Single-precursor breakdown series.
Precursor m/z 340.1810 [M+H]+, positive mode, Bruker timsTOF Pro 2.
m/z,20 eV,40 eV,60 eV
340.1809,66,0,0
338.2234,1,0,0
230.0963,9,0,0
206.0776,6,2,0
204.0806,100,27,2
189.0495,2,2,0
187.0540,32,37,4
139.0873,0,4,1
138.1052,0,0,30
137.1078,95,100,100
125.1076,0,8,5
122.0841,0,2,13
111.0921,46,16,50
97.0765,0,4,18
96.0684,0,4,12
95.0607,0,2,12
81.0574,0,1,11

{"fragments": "137.1078 C8H13N2+, 122.0841 C7H10N2+, 111.0921 C6H11N2+, 97.0765 C5H9N2+, 96.0684 C5H8N2+, 95.0607 C5H7N2+", "formula": "C15H25N5O2S", "smiles": "CCn1nc(C)c(S(=O)(=O)NC(C)c2c(C)nn(C)c2C)c1C", "name": "1-ethyl-3,5-dimethyl-N-[1-(1,3,5-trimethyl-1H-pyrazol-4-yl)ethyl]-1H-pyrazole-4-sulfonamide"}
